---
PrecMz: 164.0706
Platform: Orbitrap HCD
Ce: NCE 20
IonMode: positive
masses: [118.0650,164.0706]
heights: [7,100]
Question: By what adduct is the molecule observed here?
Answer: [M+H]+
Question: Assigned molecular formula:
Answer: C9H9NO2
Question: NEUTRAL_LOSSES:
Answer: CH2O2 (formic acid (or H2O + CO)) to 118.0650
Question: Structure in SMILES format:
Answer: O=C(O)C1Cc2ccncc2C1
